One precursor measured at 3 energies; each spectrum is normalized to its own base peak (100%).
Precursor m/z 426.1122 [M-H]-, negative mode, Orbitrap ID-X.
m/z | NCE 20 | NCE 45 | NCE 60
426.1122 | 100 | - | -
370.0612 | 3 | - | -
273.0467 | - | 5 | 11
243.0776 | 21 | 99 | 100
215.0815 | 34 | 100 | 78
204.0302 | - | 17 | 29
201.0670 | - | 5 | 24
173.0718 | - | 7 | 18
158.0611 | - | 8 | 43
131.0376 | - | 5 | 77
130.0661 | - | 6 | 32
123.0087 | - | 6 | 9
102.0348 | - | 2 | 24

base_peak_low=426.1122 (C21H20N3O5S-); base_peak_high=243.0776 (C13H11N2O3-)
{"fragments": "243.0776 C13H11N2O3-; 215.0815 C12H11N2O2-; 201.0670 C11H9N2O2-; 173.0718 C10H9N2O-; 158.0611 C10H8NO-; 102.0348 C7H4N-", "formula": "C21H21N3O5S", "smiles": "COc1ccc(-c2c(C)noc2NC(C)=O)cc1S(=O)(=O)N1CCc2ccccc21", "name": "N-{4-[3-(2,3-DIHYDRO-1H-INDOLE-1-SULFONYL)-4-METHOXYPHENYL]-3-METHYL-1,2-OXAZOL-5-YL}ACETAMIDE"}
